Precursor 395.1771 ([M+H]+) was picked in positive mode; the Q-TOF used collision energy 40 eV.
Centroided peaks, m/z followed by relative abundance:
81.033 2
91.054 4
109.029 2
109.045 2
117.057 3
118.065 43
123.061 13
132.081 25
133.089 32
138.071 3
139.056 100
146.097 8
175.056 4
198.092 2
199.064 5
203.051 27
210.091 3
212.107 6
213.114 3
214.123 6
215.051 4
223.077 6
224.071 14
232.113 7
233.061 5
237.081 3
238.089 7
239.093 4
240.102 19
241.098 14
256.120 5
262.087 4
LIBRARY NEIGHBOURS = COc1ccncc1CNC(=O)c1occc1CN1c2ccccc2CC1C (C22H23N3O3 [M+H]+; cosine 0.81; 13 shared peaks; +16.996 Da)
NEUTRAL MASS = 394.1693
CANDIDATE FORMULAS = C23H23FN2O3 (+1.4 ppm), C15H24F6N2O3 (+1.8 ppm), C13H24ClF5N6 (+6.9 ppm), C20H24F6O (-8.4 ppm), C12H29Cl2FN6O3 (+9.1 ppm); 110 CHNOPSFCl formulas within 10 ppm
FORMULA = C23H23FN2O3
GROUPS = amide; alcohol; aniline nitrogen; benzene ring; furan; aryl fluoride
SMILES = CC1Cc2ccccc2N1Cc1ccoc1C(=O)NCc1ccc(F)c(CO)c1
